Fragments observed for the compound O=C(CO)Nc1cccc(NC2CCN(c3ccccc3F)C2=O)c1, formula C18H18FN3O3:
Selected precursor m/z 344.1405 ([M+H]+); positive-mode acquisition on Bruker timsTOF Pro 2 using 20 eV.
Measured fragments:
<peaks>
  [193.0982, 100.0]
  [124.0568, 20.4]
  [344.1410, 19.5]
  [286.1358, 14.8]
</peaks>
CCS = 179.0
